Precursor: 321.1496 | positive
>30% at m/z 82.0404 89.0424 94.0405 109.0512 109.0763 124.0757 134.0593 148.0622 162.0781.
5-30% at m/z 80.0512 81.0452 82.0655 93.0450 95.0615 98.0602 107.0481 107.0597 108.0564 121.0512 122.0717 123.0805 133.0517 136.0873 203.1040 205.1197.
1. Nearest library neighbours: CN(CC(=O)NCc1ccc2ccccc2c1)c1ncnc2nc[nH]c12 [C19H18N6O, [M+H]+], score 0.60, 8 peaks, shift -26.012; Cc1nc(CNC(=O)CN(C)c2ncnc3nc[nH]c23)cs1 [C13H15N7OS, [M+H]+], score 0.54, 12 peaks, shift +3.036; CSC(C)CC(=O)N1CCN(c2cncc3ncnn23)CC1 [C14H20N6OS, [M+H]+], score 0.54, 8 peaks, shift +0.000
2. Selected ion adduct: [M+H]+
3. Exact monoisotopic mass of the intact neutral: 320.1419
4. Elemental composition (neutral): C14H20N6OS
5. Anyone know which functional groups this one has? amide, thioether, piperazine
6. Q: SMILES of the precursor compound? CCC(SC)C(=O)N1CCN(c2cncc3ncnn23)CC1
7. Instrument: Bruker timsTOF Pro 2
8. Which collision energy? 60 eV
9. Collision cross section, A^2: 169.2
